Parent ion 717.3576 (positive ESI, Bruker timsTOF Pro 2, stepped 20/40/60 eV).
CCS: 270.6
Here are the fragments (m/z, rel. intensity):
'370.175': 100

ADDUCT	[2M+Na]+
FORMULA	C18H25N3O4
